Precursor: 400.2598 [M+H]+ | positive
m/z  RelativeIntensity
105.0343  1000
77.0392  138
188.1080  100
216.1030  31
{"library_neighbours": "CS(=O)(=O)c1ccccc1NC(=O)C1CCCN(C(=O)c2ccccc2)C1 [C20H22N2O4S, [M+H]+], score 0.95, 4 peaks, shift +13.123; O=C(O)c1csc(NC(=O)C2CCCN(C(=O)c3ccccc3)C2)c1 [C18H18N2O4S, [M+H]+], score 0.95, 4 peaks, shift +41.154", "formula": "C23H33N3O3", "diagnostic_ions": "105.0343 = benzoyl, 77.0392 = phenyl", "rdbe": "9", "name": "2-[(1-benzoylpiperidin-3-yl)formamido]-N-(cyclopentylmethyl)-2-methylpropanamide", "smiles": "CC(C)(NC(=O)C1CCCN(C(=O)c2ccccc2)C1)C(=O)NCC1CCCC1", "instrument": "Bruker timsTOF Pro 2", "collision_energy": "60 eV", "ccs": "201.2"}
